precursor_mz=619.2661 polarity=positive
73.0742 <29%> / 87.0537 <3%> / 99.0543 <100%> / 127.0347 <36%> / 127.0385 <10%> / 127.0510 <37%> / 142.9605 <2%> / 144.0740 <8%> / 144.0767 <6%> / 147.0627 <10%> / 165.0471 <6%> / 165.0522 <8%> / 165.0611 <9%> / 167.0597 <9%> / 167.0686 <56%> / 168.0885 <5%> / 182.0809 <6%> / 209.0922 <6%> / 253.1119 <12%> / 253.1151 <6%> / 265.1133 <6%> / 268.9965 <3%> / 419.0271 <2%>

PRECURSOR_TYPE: [2M+H]+
Exact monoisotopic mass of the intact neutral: 309.1289
Give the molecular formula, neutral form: C15H17F2N3O2
Major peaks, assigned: 127.0347 C7H5F2+; 99.0543 C4H7N2O+; 73.0742 C3H9N2+
Any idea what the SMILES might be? O=C1CN(C(=O)NCC2(c3ccc(F)cc3F)CC2)CCN1
Instrument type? Bruker timsTOF Pro 2
Which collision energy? 60 eV
CCS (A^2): 231.3
